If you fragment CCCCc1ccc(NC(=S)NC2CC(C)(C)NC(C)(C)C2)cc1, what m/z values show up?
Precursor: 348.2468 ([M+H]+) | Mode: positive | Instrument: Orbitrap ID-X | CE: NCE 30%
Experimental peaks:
58.0650/1.00(C3H8N+) 84.0806/0.11(C5H10N+) 123.1166/0.42(C9H15+) 140.1433/0.03(C9H18N+) 199.1261/0.02(C10H19N2S+) 209.1107/0.37(C11H17N2S+) 275.1578/0.07(C16H23N2S+) 331.2201/0.12(C20H31N2S+) 348.2463/0.06(C20H34N3S+)
